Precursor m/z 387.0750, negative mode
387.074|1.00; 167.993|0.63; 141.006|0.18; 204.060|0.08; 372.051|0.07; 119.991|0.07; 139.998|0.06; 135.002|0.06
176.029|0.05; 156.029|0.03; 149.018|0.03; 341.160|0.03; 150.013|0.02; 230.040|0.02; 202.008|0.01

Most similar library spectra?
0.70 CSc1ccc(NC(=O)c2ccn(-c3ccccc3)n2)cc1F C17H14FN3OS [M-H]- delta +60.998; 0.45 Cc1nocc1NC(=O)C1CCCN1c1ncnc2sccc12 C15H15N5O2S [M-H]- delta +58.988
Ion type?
[M-H]-
Candidate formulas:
C15H13ClF4N6 (-0.9 ppm), C18H17FN4OS2 (-1.3 ppm), C17H16N4O5S (-4.8 ppm), C16H16F3N2O4P (+5.9 ppm), C13H23F2N2O3PS2 (-8.5 ppm); 191 CHNOPSFCl formulas within 10 ppm
Which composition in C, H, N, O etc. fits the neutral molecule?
C18H17FN4OS2
Which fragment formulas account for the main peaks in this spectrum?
372.051 C17H13FN4OS2-; 204.060 C10H10N3S-; 167.993 C7H3FNOS-; 141.006 C6H4FNS-; 119.991 C6H2NS-
Translate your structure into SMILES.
CSc1ccc(NC(=O)C2CCCN2c2ncnc3sccc23)cc1F
Instrument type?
Bruker timsTOF Pro 2
Energy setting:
stepped 20/40/60 eV
Collision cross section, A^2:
201.1
